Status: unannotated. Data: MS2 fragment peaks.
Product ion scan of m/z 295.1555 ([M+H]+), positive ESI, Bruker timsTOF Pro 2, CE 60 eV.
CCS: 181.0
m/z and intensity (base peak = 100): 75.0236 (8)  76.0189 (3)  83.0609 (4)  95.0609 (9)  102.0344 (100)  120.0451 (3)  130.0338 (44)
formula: C17H18N4O
smiles: Cn1cc(C2CCCCN2C(=O)c2cccc(C#N)c2)cn1
